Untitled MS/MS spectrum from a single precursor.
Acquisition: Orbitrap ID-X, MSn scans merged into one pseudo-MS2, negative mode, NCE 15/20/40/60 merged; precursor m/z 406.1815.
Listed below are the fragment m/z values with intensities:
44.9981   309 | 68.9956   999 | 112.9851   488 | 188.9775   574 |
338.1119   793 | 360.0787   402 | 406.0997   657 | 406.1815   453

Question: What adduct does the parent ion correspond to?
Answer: [M+Cl]-
Question: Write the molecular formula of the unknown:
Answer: C20H26FN5O
Question: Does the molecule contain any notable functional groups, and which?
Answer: tertiary amine; urea; benzene ring; piperidine; pyrrolidine; pyrazole; aryl fluoride
Question: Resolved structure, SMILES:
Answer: Cc1nn(-c2ccc(F)cc2)cc1CNC(=O)NC1CCN2CCCCC12
